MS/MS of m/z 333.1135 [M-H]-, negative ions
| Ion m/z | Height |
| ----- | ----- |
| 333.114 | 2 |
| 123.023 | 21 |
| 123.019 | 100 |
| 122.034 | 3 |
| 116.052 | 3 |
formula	C16H19ClN4O2
precursor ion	C16H18ClN4O2-
fragments	123.019 C5H3N2O2-, 116.052 C8H6N-
rdbe	9
smiles	c1c(Cl)cccc1CN1CCN(C(=O)c2[nH]nc(C)c2O)CC1
name	5-{4-[(3-chlorophenyl)methyl]piperazine-1-carbonyl}-3-methyl-1H-pyrazol-4-ol
instrument	Bruker timsTOF Pro 2
collision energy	40 eV
ccs	188.7
